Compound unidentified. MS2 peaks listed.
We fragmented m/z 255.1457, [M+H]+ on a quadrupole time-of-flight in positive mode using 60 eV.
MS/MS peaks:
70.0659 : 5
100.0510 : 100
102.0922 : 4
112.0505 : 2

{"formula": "C11H18N4O3", "smiles": "COC1CCN(C(=O)CCn2ncn(C)c2=O)C1"}
